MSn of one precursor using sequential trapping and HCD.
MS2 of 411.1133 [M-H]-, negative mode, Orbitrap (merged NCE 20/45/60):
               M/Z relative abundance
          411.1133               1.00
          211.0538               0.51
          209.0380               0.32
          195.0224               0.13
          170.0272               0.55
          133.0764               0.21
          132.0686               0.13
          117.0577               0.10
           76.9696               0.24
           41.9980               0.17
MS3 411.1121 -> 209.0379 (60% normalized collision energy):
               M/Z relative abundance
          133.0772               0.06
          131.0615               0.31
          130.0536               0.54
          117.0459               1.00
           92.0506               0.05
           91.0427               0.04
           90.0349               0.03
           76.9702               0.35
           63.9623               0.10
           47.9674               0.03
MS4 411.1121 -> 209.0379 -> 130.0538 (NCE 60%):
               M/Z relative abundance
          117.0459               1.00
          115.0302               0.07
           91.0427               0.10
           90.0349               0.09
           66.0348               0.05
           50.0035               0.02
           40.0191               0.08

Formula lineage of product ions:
C20H19N4O4S- -(C11H10N2O2)-> C9H9N2O2S- -(CH3O2S)-> C8H6N2-
Which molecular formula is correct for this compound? C20H20N4O4S
Write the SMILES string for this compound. CC(=NNC(=O)c1c(-c2ccccc2)noc1C)c1ccc(NS(C)(=O)=O)cc1
